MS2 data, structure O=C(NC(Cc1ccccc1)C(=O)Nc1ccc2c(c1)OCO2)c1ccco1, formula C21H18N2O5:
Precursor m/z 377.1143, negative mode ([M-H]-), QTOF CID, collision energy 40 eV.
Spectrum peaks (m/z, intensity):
MZ|Relative intensity
107.038|579
108.046|208
110.025|192
118.031|125
134.025|753
136.041|191
147.033|63
191.046|364
195.081|184
218.034|67
220.077|341
236.072|281
237.080|1000
238.086|621
266.083|636
286.059|88
CCS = 191.8
